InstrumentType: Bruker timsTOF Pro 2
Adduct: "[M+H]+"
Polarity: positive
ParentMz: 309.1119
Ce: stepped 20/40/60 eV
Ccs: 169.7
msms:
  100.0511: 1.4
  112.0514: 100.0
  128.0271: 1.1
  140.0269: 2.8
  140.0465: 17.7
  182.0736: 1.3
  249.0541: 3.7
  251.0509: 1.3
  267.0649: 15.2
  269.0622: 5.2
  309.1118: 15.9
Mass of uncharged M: 308.1040. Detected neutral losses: C3H6 (propene) to 267.0649. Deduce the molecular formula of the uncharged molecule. C14H17ClN4O2. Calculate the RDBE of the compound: 8. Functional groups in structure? amide; benzene ring; aryl chloride. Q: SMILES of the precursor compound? CC(C)N(C(=O)Cn1ncn(C)c1=O)c1ccc(Cl)cc1.
